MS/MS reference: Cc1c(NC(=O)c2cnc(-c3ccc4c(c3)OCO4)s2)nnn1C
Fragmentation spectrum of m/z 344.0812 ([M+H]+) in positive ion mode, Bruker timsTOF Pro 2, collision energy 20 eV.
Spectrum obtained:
data:
  203.0986: 56
  204.0125: 8  # C10H6NO2S+
  205.0199: 19
  206.0278: 34  # C10H8NO2S+
  232.0069: 100  # C11H6NO3S+
  234.0100: 10
  257.0385: 10
  261.0313: 5
  316.0750: 31
  326.0709: 12  # C15H12N5O2S+
  344.0814: 91  # C15H14N5O3S+
Collision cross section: 181.6
